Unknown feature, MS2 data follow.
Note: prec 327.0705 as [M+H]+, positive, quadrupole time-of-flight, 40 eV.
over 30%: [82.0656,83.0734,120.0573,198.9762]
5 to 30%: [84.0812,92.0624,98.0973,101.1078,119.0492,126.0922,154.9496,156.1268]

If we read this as [M+H]+, the neutral should be 327.0705 - 1.0073 = 326.0632 Da.
Elemental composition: C14H19BrN2O2, +0.7 ppm, RDBE 6.
Annotated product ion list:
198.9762 C8H8BrO+, loss of C6H12N2O
156.1268 C8H16N2O+, loss of C6H4BrO
154.9496 C6H4Br+, loss of C8H16N2O2
126.0922 C7H12NO+, loss of C7H8BrNO
120.0573 C8H8O+, loss of C6H12BrN2O
98.0973 C6H12N+, loss of C8H8BrNO2
84.0812 C5H10N+, loss of C9H10BrNO2
83.0734 C5H9N+, loss of C9H11BrNO2
82.0656 C5H8N+, loss of C9H12BrNO2
Observed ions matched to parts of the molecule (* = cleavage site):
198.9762 *C(C)Oc1cccc(Br)c1
156.1268 *C(C)C(=O)N1CCC(CN)C1
154.9496 *c1cccc(Br)c1
126.0922 *C1CCN(C(=O)C(*)C)C1
Pretty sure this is NCC1CCN(C(=O)C(C)Oc2cccc(Br)c2)C1 - formula checks out as C14H19BrN2O2.
A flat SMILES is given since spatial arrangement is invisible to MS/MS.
